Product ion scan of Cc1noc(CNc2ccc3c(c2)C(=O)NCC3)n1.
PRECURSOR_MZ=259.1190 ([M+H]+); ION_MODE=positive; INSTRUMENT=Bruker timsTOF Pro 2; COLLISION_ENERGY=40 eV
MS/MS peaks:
strong (>30%): 132.0816 [C9H10N+] 175.0873 [C10H11N2O+]
medium (5-30%): 104.0499 [C7H6N+] 117.0584 [C8H7N+] 118.0648 [C8H8N+] 130.0655 [C9H8N+] 146.0609 [C9H8NO+] 157.0771 [C10H9N2+]
